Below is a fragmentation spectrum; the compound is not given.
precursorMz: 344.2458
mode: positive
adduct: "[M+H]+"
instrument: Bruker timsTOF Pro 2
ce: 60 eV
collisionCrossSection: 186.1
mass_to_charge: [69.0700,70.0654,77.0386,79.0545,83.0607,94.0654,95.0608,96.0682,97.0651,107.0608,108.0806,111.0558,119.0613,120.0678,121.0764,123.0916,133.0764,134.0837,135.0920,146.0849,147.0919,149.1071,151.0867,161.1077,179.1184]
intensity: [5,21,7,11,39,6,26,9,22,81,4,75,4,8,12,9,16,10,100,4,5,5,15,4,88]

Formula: C19H29N5O
Name: 1-{[(2R,3S)-2-(1-methyl-1H-imidazol-2-yl)oxan-3-yl]methyl}-4-(1-methyl-1H-pyrazol-4-yl)piperidine
Smiles: Cn1cc(C2CCN(CC3CCCOC3c3nccn3C)CC2)cn1
